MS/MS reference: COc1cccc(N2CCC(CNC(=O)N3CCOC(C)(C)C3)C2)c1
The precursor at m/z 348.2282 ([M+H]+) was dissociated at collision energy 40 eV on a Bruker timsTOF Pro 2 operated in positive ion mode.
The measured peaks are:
70.029:5[C3H4NO+] 73.065:4[C4H9O+] 116.108:9[C6H14NO+] 136.076:7[C8H10NO+] 142.087:4[C7H12NO2+] 162.092:3[C10H12NO+] 175.099:2[C11H13NO+] 188.108:25[C12H14NO+] 190.123:14[C12H16NO+] 233.129:100[C13H17N2O2+]
